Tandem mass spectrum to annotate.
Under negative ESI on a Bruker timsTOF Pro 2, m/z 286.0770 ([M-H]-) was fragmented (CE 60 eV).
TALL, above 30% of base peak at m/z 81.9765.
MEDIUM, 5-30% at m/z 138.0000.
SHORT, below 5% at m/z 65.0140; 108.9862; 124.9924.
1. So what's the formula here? C13H13N5OS
2. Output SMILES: CSc1n[nH]c(N)c1-c1nc(-c2ccc(C)cc2)no1
3. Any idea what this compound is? 4-[3-(4-methylphenyl)-1,2,4-oxadiazol-5-yl]-3-(methylsulfanyl)-1H-pyrazol-5-amine
